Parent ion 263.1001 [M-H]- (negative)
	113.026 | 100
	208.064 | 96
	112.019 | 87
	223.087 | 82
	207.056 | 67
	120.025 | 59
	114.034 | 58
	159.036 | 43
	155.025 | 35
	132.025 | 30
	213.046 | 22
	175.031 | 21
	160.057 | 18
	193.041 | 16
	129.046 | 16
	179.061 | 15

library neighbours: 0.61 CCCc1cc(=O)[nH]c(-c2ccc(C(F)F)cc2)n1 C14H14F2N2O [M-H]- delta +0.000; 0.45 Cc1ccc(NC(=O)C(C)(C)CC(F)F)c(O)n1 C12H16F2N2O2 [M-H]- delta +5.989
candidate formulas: C14H14F2N2O (-0.2 ppm), C16H18ClF (-2.8 ppm), C10H21N2O2PS (+4.7 ppm), C7H17N6O3P (-9.8 ppm); 19 CHNOPSFCl formulas within 10 ppm
formula: C14H14F2N2O
precursor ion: C14H13F2N2O-
smiles: CCc1nc(-c2ccc(C(F)F)cc2)[nH]c(=O)c1C
instrument: Bruker timsTOF Pro 2
collision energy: 60 eV
ccs: 172.1
